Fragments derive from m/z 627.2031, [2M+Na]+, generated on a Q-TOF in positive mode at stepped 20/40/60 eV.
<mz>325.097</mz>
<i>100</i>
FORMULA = C16H15FN2O3
